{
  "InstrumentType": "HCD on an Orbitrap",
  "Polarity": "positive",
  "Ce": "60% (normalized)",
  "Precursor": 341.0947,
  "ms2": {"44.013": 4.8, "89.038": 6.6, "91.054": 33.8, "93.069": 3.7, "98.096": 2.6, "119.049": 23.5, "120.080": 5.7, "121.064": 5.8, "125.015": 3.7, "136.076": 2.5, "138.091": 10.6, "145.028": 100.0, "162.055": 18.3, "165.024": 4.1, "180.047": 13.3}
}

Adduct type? [M+H]+. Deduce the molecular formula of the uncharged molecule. C18H16N2O3S. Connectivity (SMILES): Cc1cc(O)c(NC(=S)NC(=O)c2cc3ccccc3o2)cc1C.
